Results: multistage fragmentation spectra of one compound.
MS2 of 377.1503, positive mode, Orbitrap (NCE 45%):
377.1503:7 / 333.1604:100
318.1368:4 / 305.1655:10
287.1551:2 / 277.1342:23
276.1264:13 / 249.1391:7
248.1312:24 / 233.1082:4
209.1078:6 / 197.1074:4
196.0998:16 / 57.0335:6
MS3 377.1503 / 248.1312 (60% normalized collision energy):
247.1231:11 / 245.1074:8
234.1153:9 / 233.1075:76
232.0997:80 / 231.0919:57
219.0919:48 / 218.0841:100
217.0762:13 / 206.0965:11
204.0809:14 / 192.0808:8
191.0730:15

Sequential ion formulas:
C22H21N2O4+, minus C5H5O4 gives C17H16N2+
adduct: [M+H]+
formula: C22H20N2O4
class: Camptothecins
smiles: CCc1c2c(nc3ccccc13)-c1cc3c(c(=O)n1C2)COC(=O)C3(O)CC
name: 7-Ethylcamptothecin
